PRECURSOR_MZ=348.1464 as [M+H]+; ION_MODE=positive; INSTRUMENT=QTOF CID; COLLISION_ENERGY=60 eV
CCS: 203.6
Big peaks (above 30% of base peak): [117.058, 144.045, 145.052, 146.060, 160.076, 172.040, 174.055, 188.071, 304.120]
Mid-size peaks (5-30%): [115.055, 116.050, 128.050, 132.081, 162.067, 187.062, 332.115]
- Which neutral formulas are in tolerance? C19H17N5O2 (+2.6 ppm), C11H27ClFN5S2 (+3.1 ppm), C11H21F4N5OS (-3.4 ppm), C12H27Cl2N3O4 (+3.6 ppm); 63 CHNOPSFCl formulas within 10 ppm
- Candidate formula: C19H17N5O2
- Major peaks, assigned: 304.120 C17H14N5O+; 188.071 C11H10NO2+; 174.055 C10H8NO2+; 172.040 C10H6NO2+; 160.076 C10H10NO+; 146.060 C9H8NO+; 144.045 C9H6NO+; 117.058 C8H7N+
- IHD? 14
- SMILES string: CC1(C)C(=O)Nc2ccc(C(=O)Nc3ccc(-n4cncn4)cc3)cc21
